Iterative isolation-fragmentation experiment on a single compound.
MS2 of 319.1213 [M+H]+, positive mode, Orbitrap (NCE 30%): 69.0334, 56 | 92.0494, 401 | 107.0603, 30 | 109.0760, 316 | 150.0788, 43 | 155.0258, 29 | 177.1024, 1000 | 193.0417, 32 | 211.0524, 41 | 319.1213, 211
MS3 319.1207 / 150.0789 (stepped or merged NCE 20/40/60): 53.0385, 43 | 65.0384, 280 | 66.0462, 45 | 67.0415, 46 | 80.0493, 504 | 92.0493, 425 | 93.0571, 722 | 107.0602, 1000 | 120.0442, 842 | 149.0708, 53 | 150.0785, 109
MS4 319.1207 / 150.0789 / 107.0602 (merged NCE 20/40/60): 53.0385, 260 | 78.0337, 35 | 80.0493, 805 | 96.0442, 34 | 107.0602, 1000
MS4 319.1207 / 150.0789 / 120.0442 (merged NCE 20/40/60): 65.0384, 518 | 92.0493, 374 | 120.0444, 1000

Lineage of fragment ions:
C17H20ClN2O2+, minus C9H10ClO gives C8H10N2O+, minus C2H3O gives C6H7N2+
C17H20ClN2O2+, minus C9H10ClO gives C8H10N2O+, minus CH4N gives C7H6NO+
{"formula": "C17H19ClN2O2", "smiles": "Cc1cc(Cl)ccc1OCCCC(=O)NCc1cccnc1"}
